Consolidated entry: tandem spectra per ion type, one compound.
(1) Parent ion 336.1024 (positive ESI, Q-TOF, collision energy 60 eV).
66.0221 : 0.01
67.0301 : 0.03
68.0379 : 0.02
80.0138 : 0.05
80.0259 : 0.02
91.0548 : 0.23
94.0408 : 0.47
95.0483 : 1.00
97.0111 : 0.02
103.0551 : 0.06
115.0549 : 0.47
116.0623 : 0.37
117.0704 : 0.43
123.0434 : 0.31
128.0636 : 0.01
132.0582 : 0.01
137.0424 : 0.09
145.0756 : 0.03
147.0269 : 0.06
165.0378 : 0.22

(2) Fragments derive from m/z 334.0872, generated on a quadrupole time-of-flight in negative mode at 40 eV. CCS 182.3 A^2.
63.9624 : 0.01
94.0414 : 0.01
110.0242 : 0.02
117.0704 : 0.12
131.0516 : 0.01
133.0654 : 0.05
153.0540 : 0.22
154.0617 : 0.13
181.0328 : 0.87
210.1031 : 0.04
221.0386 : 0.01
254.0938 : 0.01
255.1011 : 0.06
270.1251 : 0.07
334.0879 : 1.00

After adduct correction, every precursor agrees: 335.0951 from 336.1024 as [M+H]+; 335.0945 from 334.0872 as [M-H]-.
{"formula": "C15H17N3O4S", "fragments": "from the [M+H]+ precursor, 117.0704 C9H9+, 116.0623 C9H8+, 115.0549 C9H7+, 94.0408 C4H4N3+, 91.0548 C7H7+", "smiles": "COC(=O)c1cc(NS(=O)(=O)c2ccc3c(c2)CCC3)n(C)n1"}
